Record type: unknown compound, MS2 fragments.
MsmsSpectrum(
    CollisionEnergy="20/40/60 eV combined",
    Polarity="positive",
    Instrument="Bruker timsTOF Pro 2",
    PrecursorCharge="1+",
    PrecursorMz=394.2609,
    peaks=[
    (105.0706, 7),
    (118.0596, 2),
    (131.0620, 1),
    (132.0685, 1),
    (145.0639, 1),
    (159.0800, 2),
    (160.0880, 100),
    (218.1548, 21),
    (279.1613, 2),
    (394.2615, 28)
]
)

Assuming [M+H]+, subtracting the adduct gives 394.2609 - 1.0073 = 393.2536 Da for the neutral.
Mass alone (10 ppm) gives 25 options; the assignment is C23H31N5O, error +1.9 ppm, RDBE 11.
Proposed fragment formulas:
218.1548 C14H20NO+, loss of C9H12N4
160.0880 C9H10N3+, loss of C14H22N2O
105.0706 C8H9+, loss of C15H23N5O
Parts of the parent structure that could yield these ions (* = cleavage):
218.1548 *Cc1ccccc1CN1CC(C)OC(C)C1
160.0880 *Cc1cnc2c(c1)c(C)nn2C
105.0706 *Cc1ccccc1C*
Everything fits Cc1nn(C)c2ncc(CNCc3ccccc3CN3CC(C)OC(C)C3)cc12, a C23H31N5O molecule.
